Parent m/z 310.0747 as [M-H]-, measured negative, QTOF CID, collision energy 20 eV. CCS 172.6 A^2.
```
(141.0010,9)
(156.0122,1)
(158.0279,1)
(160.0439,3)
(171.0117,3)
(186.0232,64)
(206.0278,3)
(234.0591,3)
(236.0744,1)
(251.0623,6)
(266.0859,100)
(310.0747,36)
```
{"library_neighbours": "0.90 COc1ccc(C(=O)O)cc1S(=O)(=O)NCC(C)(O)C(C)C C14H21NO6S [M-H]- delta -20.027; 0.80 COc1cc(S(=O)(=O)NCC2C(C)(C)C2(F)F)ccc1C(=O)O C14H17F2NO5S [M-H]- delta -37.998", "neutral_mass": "311.0827", "formula": "C14H17NO5S", "fragments": "266.0859 C13H16NO3S-, 186.0232 C7H8NO3S-, 141.0010 C6H5O2S-", "neutral_losses": "CO2 (carbon dioxide) to 266.0859", "rdbe": "7", "groups": "carboxylic acid, methoxy, sulfonamide, benzene ring", "name": "4-[(3-cyclopropylprop-2-en-1-yl)sulfamoyl]-3-methoxybenzoic acid", "smiles": "COc1cc(C(=O)O)ccc1S(=O)(=O)NCC=CC1CC1"}
